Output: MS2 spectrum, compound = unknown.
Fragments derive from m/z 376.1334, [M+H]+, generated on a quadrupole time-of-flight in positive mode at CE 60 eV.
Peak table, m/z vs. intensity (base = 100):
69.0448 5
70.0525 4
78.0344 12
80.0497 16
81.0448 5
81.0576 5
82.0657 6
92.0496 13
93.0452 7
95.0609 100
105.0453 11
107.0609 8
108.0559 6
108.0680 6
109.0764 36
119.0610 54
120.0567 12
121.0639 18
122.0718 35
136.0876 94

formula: C18H21N3O4S
groups: carboxylic acid; sulfonamide; benzene ring; pyrazole
smiles: Cn1cc(NS(=O)(=O)c2cc(C(=O)O)cc3c2CCCC3)c(C2CC2)n1
